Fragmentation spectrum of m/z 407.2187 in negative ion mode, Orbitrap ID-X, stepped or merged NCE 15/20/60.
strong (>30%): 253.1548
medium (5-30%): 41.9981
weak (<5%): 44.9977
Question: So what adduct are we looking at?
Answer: [M+HCOO]-
Question: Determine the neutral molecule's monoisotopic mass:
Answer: 362.2206
Question: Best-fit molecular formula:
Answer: C20H30N2O4
Question: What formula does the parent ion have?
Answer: C21H31N2O6-
Question: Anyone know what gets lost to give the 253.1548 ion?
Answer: C8H10O3
Question: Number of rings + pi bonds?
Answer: 7
Question: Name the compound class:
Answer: Benzenoids > Benzene and substituted derivatives
Question: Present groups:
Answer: amide; aldehyde; carbamate; benzene ring
Question: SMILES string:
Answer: CCCCC(C=O)NC(=O)C(CC(C)C)NC(=O)OCc1ccccc1
Question: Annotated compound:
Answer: calpeptin
